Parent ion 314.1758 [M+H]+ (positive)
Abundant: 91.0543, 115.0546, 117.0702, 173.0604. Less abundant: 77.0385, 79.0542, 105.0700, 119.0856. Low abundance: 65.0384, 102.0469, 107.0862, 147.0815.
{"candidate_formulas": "C14H26F3NOS (-0.6 ppm), C19H23NO3 (+2.3 ppm), C17H20FN5 (-5.6 ppm), C13H24N5O2P (+5.6 ppm), C12H28FN3OS2 (+8.8 ppm); 26 CHNOPSFCl formulas within 10 ppm", "formula": "C19H23NO3", "fragments": "173.0604 C11H9O2+; 117.0702 C9H9+; 91.0543 C7H7+", "smiles": "Cc1cc2cc(C(=O)NCC34CCCC(C3)OC4)oc2cc1C", "instrument": "Bruker timsTOF Pro 2", "collision_energy": "60 eV", "ccs": "179.3"}
